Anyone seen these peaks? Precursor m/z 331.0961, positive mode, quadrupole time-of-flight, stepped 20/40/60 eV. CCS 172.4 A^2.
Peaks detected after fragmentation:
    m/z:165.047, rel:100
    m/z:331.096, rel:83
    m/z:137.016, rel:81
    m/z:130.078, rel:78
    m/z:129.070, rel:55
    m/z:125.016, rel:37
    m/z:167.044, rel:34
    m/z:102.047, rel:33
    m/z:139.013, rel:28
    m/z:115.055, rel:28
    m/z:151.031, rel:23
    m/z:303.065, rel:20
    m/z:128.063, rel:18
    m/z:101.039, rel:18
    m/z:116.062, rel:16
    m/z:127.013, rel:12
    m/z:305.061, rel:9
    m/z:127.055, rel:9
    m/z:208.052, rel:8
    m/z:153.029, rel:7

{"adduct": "[M+H]+", "formula": "C16H15ClN4O2", "smiles": "Cc1nc(Cc2noc(C3(c4cccc(Cl)c4)CCC3)n2)no1"}
